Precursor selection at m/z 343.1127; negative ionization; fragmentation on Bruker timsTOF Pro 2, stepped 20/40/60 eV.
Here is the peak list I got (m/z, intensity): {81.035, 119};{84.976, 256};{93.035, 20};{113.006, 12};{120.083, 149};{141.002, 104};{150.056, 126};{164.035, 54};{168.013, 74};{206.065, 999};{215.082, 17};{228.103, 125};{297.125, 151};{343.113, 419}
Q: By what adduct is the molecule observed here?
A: [M-H]-
Q: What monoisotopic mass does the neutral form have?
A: 344.1195
Q: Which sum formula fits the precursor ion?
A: C18H19N2O3S-
Q: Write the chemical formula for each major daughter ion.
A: 297.125 C17H17N2O3-, 206.065 C11H12NOS-, 168.013 C7H6NO2S-, 164.035 C8H6NO3-, 150.056 C8H8NO2-, 120.083 C8H10N-, 84.976 C3HOS-, 81.035 C5H5O-
Q: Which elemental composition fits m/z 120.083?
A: C8H10N-
Q: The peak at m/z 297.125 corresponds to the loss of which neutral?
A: CH2S
Q: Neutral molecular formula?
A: C18H20N2O3S
Q: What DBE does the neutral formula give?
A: 10
Q: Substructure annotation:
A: amide, thioether, benzene ring, furan
Q: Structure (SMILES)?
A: c1(C)ccc(C(=O)N2CSCC2C(=O)Nc2ccc(C)cc2C)o1
